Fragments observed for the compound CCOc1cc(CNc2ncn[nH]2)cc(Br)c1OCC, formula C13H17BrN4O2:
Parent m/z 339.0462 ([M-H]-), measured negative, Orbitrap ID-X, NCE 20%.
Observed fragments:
> 78.918;28
> 82.028;17
> 171.067;3
> 187.062;6
> 215.093;4
> 231.088;15
> 339.045;100
